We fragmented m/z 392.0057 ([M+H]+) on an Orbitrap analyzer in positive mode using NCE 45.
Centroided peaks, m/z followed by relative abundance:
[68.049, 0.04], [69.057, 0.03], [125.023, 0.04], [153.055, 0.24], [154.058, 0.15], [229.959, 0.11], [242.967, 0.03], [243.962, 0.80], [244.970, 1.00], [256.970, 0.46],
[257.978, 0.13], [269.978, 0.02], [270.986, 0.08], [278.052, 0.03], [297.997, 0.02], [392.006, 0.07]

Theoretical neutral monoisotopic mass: 390.9983. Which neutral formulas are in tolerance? C10H12Cl2FN3O8 (-0.3 ppm), C14H15Cl2N3O2S2 (+0.4 ppm), C22H11Cl2NS (-1.3 ppm), C18H9ClF2NO3P (+1.9 ppm), C18H6N3O6P (-2.6 ppm); 99 CHNOPSFCl formulas within 5 ppm. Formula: C14H15Cl2N3O2S2. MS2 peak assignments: 278.052 C13H13ClN3S+, 270.986 C11H9Cl2N2S+, 256.970 C10H7Cl2N2S+, 244.970 C9H7Cl2N2S+, 229.959 C9H6Cl2NS+, 68.049 C4H6N+. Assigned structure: CS(=O)(=O)N1CCN(c2nc(-c3ccc(Cl)cc3Cl)cs2)CC1.
